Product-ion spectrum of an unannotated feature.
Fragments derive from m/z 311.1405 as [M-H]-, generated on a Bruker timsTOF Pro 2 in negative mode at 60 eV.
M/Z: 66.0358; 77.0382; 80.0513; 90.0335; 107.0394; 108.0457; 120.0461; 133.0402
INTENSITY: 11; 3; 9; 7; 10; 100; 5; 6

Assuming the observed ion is [M-H]-, M is 311.1405 + 1.0073 = 312.1478 Da.
Against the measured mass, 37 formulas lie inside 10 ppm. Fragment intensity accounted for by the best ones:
C18H20N2O3 +1.2 ppm, 98%
C15H21FN2O4 -2.4 ppm, 98%
C15H24N2O3S -9.6 ppm, 98%
Rather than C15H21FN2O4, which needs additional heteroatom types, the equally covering C18H20N2O3 is selected (+1.2 ppm, RDBE 10).
Peak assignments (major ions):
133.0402 C7H5N2O-, loss of C11H14O2
120.0461 C7H6NO-, loss of C11H13NO2
108.0457 C6H6NO-, loss of C12H13NO2
107.0394 C6H5NO-, loss of C12H14NO2
90.0335 C6H4N-, loss of C12H15NO3
80.0513 C5H6N-, loss of C13H13NO3
66.0358 C4H4N-, loss of C14H15NO3
Fragment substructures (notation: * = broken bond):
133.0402 *NC(=O)c1cc(*)nc(C)c1
120.0461 *C(=O)c1cc(*)nc(C)c1
108.0457 *c1cc(C)nc(O)c1
107.0394 *c1cc(C)nc(O)c1
Compound: Cc1cc(C(=O)NCC2CCOC2c2ccccc2)cc(O)n1; Formula: C18H20N2O3
